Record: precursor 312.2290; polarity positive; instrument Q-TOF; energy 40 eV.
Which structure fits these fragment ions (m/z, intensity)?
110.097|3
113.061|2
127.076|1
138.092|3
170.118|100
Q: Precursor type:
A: [M+H]+
Q: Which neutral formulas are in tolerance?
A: C16H29N3O3 (+2.7 ppm), C14H31F2N3S (+3.4 ppm), C14H26FN7 (-5.3 ppm), C16H29F4N (-6.1 ppm); 11 CHNOPSFCl formulas within 10 ppm
Q: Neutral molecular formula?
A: C16H29N3O3
Q: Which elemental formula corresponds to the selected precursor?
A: C16H30N3O3+
Q: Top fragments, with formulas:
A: 170.118 C9H16NO2+; 138.092 C8H12NO+; 110.097 C7H12N+
Q: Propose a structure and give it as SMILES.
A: CCN1CCN(C(=O)C(C)N2CCC(C(=O)OC)CC2)CC1
